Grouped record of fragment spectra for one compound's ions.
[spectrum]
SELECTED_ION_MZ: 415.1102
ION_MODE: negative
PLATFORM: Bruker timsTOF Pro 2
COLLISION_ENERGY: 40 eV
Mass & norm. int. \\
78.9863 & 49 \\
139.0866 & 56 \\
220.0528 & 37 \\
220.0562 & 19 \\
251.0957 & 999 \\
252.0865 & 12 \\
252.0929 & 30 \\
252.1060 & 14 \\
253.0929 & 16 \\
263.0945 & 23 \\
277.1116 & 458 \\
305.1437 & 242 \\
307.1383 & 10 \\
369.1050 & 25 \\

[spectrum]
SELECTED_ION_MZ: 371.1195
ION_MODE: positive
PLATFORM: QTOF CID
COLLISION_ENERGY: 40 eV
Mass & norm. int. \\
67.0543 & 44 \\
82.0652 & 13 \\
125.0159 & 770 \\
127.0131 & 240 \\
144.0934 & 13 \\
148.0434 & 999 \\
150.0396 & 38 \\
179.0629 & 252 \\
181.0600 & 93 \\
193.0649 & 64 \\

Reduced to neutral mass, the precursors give 370.1120 from 415.1102 as [M+HCOO]-, 370.1122 from 371.1195 as [M+H]+.
Question: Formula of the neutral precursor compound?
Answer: C17H23ClN2O3S
Question: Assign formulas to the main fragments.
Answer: from the [M+H]+ precursor, 179.0629 C11H12Cl+; 148.0434 C5H10NO2S+; 125.0159 C7H6Cl+; 67.0543 C5H7+
Question: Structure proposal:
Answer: O=C(CN1CCS(=O)(=O)CC1)NC1(c2cccc(Cl)c2)CCCC1
Question: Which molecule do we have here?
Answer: N-[1-(3-chlorophenyl)cyclopentyl]-2-(1,1-dioxo-1lambda6-thiomorpholin-4-yl)acetamide
